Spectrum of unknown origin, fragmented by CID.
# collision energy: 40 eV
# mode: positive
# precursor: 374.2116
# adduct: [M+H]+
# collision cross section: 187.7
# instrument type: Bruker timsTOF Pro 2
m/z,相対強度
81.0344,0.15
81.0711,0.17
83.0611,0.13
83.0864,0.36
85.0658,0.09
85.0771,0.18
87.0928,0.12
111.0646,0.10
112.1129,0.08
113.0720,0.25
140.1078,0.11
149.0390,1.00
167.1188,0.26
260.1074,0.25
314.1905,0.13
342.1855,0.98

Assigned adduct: [M+H]+. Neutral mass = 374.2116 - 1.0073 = 373.2043 Da.
Taking C17H31N3O4S from the 53 candidates at 10 ppm (+2.1 ppm error, RDBE 4).
Assign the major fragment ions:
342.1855 C16H28N3O3S+, loss of methanol (CH4O)
260.1074 C10H18N3O3S+, loss of C7H14O
167.1188 C9H15N2O+, loss of C8H17NO3S
113.0720 C5H9N2O+, loss of C12H23NO3S
83.0864 C6H11+, loss of C11H21N3O4S
Pretty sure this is N-cyclohexyl-4-(2-cyclopropyl-2-methoxyacetyl)-N-methylpiperazine-1-sulfonamide, C17H31N3O4S, SMILES COC(C(=O)N1CCN(S(=O)(=O)N(C)C2CCCCC2)CC1)C1CC1.
